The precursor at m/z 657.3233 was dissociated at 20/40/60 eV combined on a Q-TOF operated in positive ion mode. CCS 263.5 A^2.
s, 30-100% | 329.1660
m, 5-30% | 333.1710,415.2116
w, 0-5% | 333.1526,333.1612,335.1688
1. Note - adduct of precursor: [2M+H]+
2. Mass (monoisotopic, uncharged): 328.1587
3. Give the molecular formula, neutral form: C19H21FN2O2
4. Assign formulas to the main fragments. 329.1660 C19H22FN2O2+
5. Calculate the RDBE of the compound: 10
